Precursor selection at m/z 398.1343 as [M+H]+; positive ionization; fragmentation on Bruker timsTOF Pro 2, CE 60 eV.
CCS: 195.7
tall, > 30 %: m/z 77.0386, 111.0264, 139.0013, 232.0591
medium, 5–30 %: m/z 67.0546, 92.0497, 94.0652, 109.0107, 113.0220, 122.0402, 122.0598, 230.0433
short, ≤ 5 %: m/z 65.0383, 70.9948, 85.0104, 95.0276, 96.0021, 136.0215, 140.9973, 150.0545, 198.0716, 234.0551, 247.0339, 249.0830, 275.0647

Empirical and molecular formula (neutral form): C21H20FN3O2S
Molecular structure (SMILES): Cc1ccn(CC(=O)NC2CCCc3nc(-c4ccc(F)cc4)sc32)c(=O)c1
